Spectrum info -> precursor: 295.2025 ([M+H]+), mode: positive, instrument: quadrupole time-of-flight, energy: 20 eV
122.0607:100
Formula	C16H26N2O3
Name	ethyl 3-[(1,2-dimethyl-1H-pyrrol-3-yl)formamido]-3,4-dimethylpentanoate
Smiles	CCOC(=O)CC(C)(NC(=O)c1ccn(C)c1C)C(C)C
